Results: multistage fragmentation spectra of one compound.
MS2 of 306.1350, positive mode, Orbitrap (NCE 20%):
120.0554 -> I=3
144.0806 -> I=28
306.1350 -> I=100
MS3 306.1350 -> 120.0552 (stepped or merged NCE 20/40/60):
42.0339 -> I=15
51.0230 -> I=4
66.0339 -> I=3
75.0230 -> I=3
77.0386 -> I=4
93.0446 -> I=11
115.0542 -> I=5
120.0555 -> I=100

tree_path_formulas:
C17H16N5O+ -(C11H10N2O)-> C6H6N3+
ADDUCT: [M+H]+
FORMULA: C17H15N5O
SMILES: c1cccc2[nH]cc(CCNC(=O)c3ccc4nccn4n3)c12
